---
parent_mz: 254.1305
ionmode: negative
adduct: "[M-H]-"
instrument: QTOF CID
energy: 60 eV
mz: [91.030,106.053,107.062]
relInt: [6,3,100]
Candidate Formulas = C15H17N3O (+2.4 ppm), C14H22ClNO (-4.8 ppm), C9H19F2N3O3 (-6.6 ppm); 11 CHNOPSFCl formulas within 10 ppm
Formula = C15H17N3O
Precursor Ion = C15H16N3O-
Fragments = 107.062 C6H7N2-; 91.030 C5H3N2-
Name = 3-[(2-methylphenyl)methyl]-1-(3-methylpyridin-4-yl)urea
Smiles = Cc1ccccc1CNC(=O)Nc1ccncc1C
